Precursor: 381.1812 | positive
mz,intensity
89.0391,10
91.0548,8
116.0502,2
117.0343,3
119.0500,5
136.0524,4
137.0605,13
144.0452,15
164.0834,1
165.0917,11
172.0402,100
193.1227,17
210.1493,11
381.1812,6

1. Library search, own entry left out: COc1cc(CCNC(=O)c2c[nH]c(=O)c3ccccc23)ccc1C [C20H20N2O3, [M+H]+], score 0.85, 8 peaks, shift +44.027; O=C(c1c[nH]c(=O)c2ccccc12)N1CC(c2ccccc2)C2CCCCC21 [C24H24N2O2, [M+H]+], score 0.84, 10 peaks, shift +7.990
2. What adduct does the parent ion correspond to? [M+H]+
3. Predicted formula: C22H24N2O4
4. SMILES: CCOc1ccc(CCNC(=O)c2c[nH]c(=O)c3ccccc23)cc1OCC
5. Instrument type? Bruker timsTOF Pro 2
6. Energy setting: 20/40/60 eV combined
7. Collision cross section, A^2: 185.9
